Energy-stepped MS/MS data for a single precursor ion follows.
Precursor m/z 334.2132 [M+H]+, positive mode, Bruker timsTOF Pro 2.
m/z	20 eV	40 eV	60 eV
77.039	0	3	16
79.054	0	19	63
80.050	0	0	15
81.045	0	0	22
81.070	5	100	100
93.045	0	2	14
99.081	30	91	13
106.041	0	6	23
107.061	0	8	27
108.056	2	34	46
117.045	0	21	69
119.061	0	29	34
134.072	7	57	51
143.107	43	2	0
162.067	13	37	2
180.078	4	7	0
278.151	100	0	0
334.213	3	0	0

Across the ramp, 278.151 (C14H20N3O3+) is the base peak at the low end and 81.070 (C6H9+) at the high end.
Fragmentation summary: 278.151 C14H20N3O3+, 162.067 C8H8N3O+, 143.107 C8H15O2+, 134.072 C7H8N3+, 108.056 C5H6N3+, 106.041 C5H4N3+, 99.081 C6H11O+, 93.045 C5H5N2+. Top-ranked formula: C18H27N3O3. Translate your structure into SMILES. CC(OCC1CCCCO1)C(=O)Nc1cc(C#N)cn1C(C)(C)C.
